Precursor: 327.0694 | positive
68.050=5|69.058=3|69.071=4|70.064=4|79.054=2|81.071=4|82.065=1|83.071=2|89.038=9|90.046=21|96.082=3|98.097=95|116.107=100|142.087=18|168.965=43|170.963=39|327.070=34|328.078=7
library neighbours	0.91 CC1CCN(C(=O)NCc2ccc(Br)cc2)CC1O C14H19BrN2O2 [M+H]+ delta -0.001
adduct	[M+H]+
formula	C14H19BrN2O2
fragments	168.965 C7H6Br+, 142.087 C7H12NO2+, 116.107 C6H14NO+, 98.097 C6H12N+, 90.046 C7H6+
diagnostic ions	70.064 = pyrrolinium (proline/pyrrolidine immonium)
smiles	CC(O)C1CCN(C(=O)NCc2ccc(Br)cc2)C1
instrument	Bruker timsTOF Pro 2
collision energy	stepped 20/40/60 eV
ccs	170.9
